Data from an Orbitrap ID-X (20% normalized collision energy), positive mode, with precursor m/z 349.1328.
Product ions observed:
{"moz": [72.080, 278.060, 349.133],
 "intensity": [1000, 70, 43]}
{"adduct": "[M+H]+", "formula": "C16H20N4O3S", "smiles": "Cc1cc(C(=O)Nc2sc3c(c2C(N)=O)CCN(C(C)C)C3)no1"}
